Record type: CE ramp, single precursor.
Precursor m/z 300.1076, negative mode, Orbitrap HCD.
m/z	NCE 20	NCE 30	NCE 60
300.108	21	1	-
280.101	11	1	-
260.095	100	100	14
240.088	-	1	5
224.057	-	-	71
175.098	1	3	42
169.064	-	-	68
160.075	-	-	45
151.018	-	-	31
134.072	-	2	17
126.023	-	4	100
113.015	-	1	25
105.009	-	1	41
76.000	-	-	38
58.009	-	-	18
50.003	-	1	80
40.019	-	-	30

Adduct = [M-H]-
Fragments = 280.101 C12H12F2N5O-, 260.095 C12H11FN5O-, 175.098 C9H11N4-, 160.075 C8H8N4-, 105.009 C5HN2O-, 76.000 C2F2N-, 58.009 C2HFN-, 50.003 C3N-
Formula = C12H14F3N5O
Smiles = Cc1nn(C)c(C)c1-c1cc(C(=O)NCC(F)(F)F)[nH]n1
